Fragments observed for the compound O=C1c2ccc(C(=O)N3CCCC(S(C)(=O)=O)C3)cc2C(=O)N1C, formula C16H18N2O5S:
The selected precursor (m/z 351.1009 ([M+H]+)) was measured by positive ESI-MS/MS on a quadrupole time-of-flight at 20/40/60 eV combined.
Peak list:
STRONG (30-100%): 103.0183 [C7H3O+]	188.0351 [C10H6NO3+]	351.1017 [C16H19N2O5S+] | MEDIUM (5-30%): 75.0236 [C6H3+]	160.0397 [C9H6NO2+] | WEAK (0-5%): 194.0563	271.1085 [C15H15N2O3+]
